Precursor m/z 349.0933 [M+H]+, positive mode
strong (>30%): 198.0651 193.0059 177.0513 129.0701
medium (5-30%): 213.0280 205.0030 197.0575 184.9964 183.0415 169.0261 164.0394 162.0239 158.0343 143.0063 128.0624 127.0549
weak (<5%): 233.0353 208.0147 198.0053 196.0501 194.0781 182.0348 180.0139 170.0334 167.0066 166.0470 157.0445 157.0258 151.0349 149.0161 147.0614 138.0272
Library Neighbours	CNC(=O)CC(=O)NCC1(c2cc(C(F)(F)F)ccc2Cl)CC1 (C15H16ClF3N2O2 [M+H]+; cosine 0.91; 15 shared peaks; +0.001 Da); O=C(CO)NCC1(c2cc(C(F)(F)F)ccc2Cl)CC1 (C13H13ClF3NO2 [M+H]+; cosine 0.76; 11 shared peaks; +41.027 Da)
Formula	C15H16ClF3N2O2
Precursor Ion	C15H17ClF3N2O2+
Fragments	213.0280 C11H8ClF2+, 198.0651 C11H9F3+, 197.0575 C11H8F3+, 184.9964 C9H4ClF2+, 183.0415 C10H6F3+, 177.0513 C11H7F2+, 129.0701 C10H9+, 128.0624 C10H8+
Name	N-({1-[2-chloro-5-(trifluoromethyl)phenyl]cyclopropyl}methyl)-2-acetamidoacetamide
Smiles	CC(=O)NCC(=O)NCC1(c2cc(C(F)(F)F)ccc2Cl)CC1
Instrument	Bruker timsTOF Pro 2
Collision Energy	60 eV
Ccs	172.3
